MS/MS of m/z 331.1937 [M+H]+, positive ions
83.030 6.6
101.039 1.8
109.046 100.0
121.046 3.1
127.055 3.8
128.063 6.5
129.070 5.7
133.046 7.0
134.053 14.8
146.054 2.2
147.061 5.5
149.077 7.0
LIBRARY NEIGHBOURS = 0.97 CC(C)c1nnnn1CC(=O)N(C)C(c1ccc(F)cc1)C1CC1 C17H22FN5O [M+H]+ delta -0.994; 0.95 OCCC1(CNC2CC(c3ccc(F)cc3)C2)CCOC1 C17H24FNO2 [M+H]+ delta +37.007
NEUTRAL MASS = 330.1856
FORMULA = C18H23FN4O
FRAGMENTS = 149.077 C10H10F+; 134.053 C9H7F+; 133.046 C9H6F+; 129.070 C10H9+; 109.046 C7H6F+
RDBE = 9
SMILES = Cc1noc(C2CN(CC3CC3c3ccc(F)cc3)CCN2C)n1
INSTRUMENT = Bruker timsTOF Pro 2
COLLISION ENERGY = 60 eV
CCS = 184.4
